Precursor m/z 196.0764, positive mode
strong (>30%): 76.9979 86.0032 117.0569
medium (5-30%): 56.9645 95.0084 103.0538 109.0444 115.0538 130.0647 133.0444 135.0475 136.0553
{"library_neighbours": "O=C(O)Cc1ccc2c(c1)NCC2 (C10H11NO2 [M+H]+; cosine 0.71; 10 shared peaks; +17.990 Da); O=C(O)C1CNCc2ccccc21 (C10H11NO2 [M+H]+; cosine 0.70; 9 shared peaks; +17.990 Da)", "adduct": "[M+H]+", "neutral_mass": "195.0696", "formula": "C10H10FNO2", "groups": "carboxylic acid, secondary amine, benzene ring, aryl fluoride", "smiles": "O=C(O)c1c(F)ccc2c1CNCC2", "instrument": "Orbitrap ID-X", "collision_energy": "NCE 60%"}
